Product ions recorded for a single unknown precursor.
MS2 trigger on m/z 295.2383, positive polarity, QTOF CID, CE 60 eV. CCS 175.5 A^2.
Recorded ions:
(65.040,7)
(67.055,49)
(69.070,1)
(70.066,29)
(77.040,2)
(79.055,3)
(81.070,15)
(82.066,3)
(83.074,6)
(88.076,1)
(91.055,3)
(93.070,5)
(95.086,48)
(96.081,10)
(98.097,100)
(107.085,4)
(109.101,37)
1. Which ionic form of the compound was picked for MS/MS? [M+H]+
2. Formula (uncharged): C17H30N2O2
3. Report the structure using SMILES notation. CN1CCC(N(CCO)C(=O)CC2CC3CCC2C3)CC1
